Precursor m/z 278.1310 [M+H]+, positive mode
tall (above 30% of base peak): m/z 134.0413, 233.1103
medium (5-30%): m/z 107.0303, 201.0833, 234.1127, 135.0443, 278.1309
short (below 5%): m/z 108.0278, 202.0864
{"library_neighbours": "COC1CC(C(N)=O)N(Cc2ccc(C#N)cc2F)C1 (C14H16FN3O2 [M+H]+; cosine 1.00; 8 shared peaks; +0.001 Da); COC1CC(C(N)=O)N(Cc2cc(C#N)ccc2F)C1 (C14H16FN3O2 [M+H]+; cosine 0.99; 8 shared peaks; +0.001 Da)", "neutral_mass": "277.1227", "candidate_formulas": "C7H16FN9S (+1.4 ppm), C15H20NO2P (+2.0 ppm), C14H16FN3O2 (+3.9 ppm), C9H14F3N7 (-9.2 ppm), C7H13F2N9O (+9.4 ppm); 18 CHNOPSFCl formulas within 10 ppm", "formula": "C14H16FN3O2", "rdbe": "8", "groups": "amide, methoxy, tertiary amine, nitrile, benzene ring, pyrrolidine, aryl fluoride", "smiles": "COC1CC(C(N)=O)N(Cc2ccc(F)c(C#N)c2)C1", "instrument": "Bruker timsTOF Pro 2", "collision_energy": "20/40/60 eV combined", "ccs": "166.2"}
